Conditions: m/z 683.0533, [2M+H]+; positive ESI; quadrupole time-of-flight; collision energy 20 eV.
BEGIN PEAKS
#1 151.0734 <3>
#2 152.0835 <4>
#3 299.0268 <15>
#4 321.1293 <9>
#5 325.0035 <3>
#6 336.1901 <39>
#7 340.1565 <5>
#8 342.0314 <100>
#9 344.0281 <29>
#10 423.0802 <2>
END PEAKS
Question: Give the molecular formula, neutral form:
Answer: C13H12ClN3O4S
